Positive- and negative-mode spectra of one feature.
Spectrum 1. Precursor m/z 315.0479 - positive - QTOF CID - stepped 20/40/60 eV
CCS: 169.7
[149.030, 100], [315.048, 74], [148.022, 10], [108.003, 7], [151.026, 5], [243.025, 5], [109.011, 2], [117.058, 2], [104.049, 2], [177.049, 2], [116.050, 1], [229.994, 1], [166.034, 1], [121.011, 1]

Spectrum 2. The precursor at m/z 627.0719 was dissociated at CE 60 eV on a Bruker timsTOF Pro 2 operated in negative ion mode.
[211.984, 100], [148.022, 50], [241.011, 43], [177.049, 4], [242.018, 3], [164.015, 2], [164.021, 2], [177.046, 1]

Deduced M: 314.0406 from 315.0479 as [M+H]+; 314.0396 from 627.0719 as [2M-H]-.
Neutral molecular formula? C12H14N2O4S2. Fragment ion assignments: from the [M+H]+ precursor, 243.025 C9H11N2O2S2+; 149.030 C8H7NS+; 148.022 C8H6NS+. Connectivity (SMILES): Cc1nc2ccc(S(=O)(=O)N(C)C(C)C(=O)O)cc2s1.
